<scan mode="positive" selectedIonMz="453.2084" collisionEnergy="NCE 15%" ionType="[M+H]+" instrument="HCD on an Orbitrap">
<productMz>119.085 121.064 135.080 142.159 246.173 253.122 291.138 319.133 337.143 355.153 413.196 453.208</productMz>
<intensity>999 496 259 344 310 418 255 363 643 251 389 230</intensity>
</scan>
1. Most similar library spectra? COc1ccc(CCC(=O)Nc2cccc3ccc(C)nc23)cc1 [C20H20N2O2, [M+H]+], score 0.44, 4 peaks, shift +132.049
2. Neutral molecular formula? C24H30F2O6
3. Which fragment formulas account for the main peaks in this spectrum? 413.196 C24H29O6+; 355.153 C21H23O5+; 337.143 C21H21O4+; 253.122 C17H17O2+; 135.080 C9H11O+; 121.064 C8H9O+; 119.085 C9H11+
4. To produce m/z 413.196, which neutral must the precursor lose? F2H2
5. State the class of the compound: Hydroxysteroids
6. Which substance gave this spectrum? Fluocinolone acetonide
7. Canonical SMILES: CC1(C)OC2CC3C4CC(F)C5=CC(=O)C=CC5(C)C4(F)C(O)CC3(C)C2(C(=O)CO)O1
